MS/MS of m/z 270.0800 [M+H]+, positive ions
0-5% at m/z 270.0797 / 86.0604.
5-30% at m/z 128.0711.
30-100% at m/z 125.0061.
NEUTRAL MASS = 269.0722
CANDIDATE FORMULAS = C12H15NO4S (+2.0 ppm), C13H11N5S (-2.9 ppm), C7H10F3N5O3 (-3.2 ppm), C8H14F2N3O3P (-5.1 ppm), C11H18Cl2FNO (-8.3 ppm); 22 CHNOPSFCl formulas within 10 ppm
FORMULA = C12H15NO4S
FRAGMENTS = 128.0711 C6H10NO2+, 125.0061 C6H5OS+
SMILES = Cc1ccc(C(=O)N2CCOC(CC(=O)O)C2)s1
INSTRUMENT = Bruker timsTOF Pro 2
COLLISION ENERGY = 20 eV
CCS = 155.9
